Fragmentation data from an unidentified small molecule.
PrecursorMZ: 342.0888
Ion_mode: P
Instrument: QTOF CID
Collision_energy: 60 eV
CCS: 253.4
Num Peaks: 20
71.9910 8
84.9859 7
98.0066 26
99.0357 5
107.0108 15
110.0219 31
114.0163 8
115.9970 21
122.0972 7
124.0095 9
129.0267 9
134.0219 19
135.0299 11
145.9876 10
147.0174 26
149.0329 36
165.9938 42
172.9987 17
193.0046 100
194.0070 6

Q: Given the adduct [M+H]+, what is the neutral mass? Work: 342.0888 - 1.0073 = 341.0815 Da.
Mass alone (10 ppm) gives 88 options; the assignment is C15H14F3N3OS, error +1.6 ppm, RDBE 9.
So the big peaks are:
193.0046 C6H4F3N2S+, loss of C9H11NO
149.0329 C5H4F3N2+, loss of C10H11NOS
147.0174 C5H2F3N2+, loss of C10H13NOS
145.9876 C5H2F2NS+, loss of C10H13FN2O
71.9910 C2H2NS+, loss of C13H13F3N2O
Portions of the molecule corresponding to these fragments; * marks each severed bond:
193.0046 *CSc1nccc(C(F)(F)F)n1
149.0329 *c1nccc(C(F)(F)F)n1
147.0174 *c1nccc(C(F)(F)F)n1
Correct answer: Cc1ccc(NC(=O)CSc2nccc(C(F)(F)F)n2)c(C)c1 with formula C15H14F3N3OS
